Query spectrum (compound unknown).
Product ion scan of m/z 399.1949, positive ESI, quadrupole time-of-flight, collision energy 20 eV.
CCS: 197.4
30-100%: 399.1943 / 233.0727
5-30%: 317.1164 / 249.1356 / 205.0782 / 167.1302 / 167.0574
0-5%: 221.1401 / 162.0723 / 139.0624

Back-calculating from [M+H]+, 399.1949 - 1.0073 yields a neutral mass of 398.1876 Da.
91 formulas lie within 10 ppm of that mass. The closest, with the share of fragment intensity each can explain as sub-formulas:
C19H30N2O5S +0.2 ppm, 100%
C17H24F2N6O3 -0.4 ppm, 100%
C11H25F2N10O2P +2.2 ppm, 100%
C20H23FN6O2 +2.4 ppm, 100%
C20H31FN2OS2 +3.6 ppm, 100%
Explained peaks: C20H23FN6O2 ties C19H30N2O5S. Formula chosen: C20H23FN6O2 (+2.4 ppm, RDBE 12).
Top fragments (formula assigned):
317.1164 C14H14FN6O2+, loss of C6H10
233.0727 C12H10FN2O2+, loss of C8H14N4
205.0782 C11H10FN2O+, loss of C9H14N4O
Fragment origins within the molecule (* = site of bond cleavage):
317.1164 *n1cnc(NC(=O)CCc2nc(-c3ccc(F)c(C)c3)no2)n1
233.0727 *C(=O)CCc1nc(-c2ccc(F)c(C)c2)no1
205.0782 *CCc1nc(-c2ccc(F)c(C)c2)no1
Confirmed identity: N-(1-cyclohexyl-1H-1,2,4-triazol-3-yl)-3-[3-(4-fluoro-3-methylphenyl)-1,2,4-oxadiazol-5-yl]propanamide, C20H23FN6O2, Cc1cc(-c2noc(CCC(=O)Nc3ncn(C4CCCCC4)n3)n2)ccc1F
